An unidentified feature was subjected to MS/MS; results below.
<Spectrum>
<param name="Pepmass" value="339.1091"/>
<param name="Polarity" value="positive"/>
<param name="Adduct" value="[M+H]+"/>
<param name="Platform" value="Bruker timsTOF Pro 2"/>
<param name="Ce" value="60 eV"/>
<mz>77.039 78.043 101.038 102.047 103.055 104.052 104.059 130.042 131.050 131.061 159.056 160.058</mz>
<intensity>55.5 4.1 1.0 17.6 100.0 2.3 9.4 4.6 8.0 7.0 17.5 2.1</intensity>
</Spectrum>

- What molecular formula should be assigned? C17H14N4O4
- Structure, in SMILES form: Cc1c(NC(=O)Cc2n[nH]c(=O)c3ccccc23)cccc1[N+](=O)[O-]
